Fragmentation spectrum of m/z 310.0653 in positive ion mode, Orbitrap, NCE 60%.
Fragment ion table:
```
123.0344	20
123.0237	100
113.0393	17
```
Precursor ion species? [M+H]+
Top-ranked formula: C13H12FN3O3S
Elucidated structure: CSc1nnc(C)c(=O)n1COC(=O)c1cccc(F)c1
